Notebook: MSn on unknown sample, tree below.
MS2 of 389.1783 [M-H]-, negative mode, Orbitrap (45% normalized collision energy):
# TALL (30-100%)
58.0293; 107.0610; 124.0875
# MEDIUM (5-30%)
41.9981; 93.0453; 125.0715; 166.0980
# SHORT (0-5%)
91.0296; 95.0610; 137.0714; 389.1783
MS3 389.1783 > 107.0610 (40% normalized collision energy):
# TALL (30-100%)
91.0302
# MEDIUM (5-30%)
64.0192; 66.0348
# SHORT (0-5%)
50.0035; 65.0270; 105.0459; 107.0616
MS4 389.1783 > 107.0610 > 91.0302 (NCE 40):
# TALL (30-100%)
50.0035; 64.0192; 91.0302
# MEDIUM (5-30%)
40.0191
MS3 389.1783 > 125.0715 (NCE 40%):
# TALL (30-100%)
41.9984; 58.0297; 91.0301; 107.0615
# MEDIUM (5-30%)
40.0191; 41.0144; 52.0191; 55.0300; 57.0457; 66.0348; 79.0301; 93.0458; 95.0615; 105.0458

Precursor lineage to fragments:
C23H22FN4O- -(C17H15FN2O)-> C6H7N2- -(CH4)-> C5H3N2-
formula	C23H23FN4O
name	3-(5-fluoro-2-phenyl-1H-indol-3-yl)-N-[2-(1-methyl-1H-pyrazol-4-yl)ethyl]propanamide
smiles	Cn1cc(CCNC(=O)CCc2c(-c3ccccc3)[nH]c3ccc(F)cc23)cn1
